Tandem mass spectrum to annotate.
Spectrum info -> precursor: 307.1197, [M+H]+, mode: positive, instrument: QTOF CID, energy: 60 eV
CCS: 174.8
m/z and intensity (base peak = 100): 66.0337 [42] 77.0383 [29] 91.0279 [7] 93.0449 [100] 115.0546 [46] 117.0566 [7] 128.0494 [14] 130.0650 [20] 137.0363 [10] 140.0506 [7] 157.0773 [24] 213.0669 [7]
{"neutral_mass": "306.1117", "precursor_ion": "C17H15N4O2+", "formula": "C17H14N4O2", "rdbe": "13", "smiles": "Cc1cnc(C(=O)Nc2cccnc2Oc2ccccc2)cn1"}
